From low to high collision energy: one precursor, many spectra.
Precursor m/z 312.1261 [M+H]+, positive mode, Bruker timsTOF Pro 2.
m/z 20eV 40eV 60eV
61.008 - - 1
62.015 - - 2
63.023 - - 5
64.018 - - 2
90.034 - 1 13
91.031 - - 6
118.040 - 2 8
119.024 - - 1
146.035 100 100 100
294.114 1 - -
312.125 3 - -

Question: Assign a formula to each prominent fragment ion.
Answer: 146.035 C7H4N3O+, 90.034 C6H4N+
Question: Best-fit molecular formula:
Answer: C16H14FN5O
Question: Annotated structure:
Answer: O=C(Nc1ccc(F)cc1NC1CC1)c1cnn2ncccc12
